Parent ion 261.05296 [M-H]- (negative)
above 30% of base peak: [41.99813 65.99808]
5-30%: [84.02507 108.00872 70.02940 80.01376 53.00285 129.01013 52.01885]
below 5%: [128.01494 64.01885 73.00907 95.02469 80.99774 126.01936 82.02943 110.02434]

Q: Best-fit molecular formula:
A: C9H11FN2O6
Q: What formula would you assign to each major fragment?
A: 108.00872 C5H2NO2-; 53.00285 C3HO-; 41.99813 CNO-
Q: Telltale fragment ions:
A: 41.99813 = cyanate
Q: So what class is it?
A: Nucleosides, nucleotides, and analogues / Pyrimidine nucleosides
Q: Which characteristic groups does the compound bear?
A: alcohol; pyrimidine; aryl fluoride
Q: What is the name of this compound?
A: 5-Fluorouridine
Q: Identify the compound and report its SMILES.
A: O=c1[nH]c(=O)n(C2OC(CO)C(O)C2O)cc1F
Q: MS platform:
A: Orbitrap ID-X
Q: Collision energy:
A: NCE 60
